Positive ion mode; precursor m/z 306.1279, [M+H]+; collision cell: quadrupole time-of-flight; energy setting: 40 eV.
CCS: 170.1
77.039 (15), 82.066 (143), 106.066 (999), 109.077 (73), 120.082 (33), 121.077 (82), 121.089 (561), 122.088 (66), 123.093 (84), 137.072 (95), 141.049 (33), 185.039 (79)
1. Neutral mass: 305.1198
2. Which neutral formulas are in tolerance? C15H19N3O2S (+2.7 ppm), C14H21ClFNO3 (+4.0 ppm), C8H22ClFN5O2P (+7.4 ppm); 40 CHNOPSFCl formulas within 10 ppm
3. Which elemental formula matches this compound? C15H19N3O2S
4. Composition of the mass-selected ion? C15H20N3O2S+
5. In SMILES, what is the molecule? CCc1ccccc1NS(=O)(=O)c1cn2c(n1)CCCC2
